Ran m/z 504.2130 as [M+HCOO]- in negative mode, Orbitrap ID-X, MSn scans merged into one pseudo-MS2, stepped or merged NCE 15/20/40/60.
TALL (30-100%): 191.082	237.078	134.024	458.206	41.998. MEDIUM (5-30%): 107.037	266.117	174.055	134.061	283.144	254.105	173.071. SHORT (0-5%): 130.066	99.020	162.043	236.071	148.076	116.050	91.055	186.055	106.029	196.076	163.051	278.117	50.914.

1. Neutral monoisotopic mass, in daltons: 459.2158
2. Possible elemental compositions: C17H35F2N5O3S2 (-0.3 ppm), C22H29F4N3O3 (+0.6 ppm), C22H38ClN3OS2 (+0.7 ppm), C18H28F3N9S (+1.6 ppm), C27H29N3O4 (-2.2 ppm); 78 CHNOPSFCl formulas within 5 ppm
3. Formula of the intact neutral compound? C27H29N3O4
4. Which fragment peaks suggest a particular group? 41.998 = cyanate
5. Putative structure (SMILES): CCOc1ccc(NC(=O)C(Cc2ccccc2)NC(=O)CNC(=O)c2ccc(C)cc2)cc1
